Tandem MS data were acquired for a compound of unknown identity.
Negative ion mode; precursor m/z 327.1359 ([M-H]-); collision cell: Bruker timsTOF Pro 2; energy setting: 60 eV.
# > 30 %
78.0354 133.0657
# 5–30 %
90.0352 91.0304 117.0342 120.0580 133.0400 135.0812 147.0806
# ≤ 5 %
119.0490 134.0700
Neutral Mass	328.1423
Fragments	133.0657 C9H9O-; 133.0400 C7H5N2O-; 78.0354 C5H4N-
Formula	C18H20N2O4
Groups	carboxylic acid, amide, methoxy, benzene ring, pyridine
Smiles	COc1cccc(C(C)(C)CNC(=O)c2cccc(C(=O)O)n2)c1
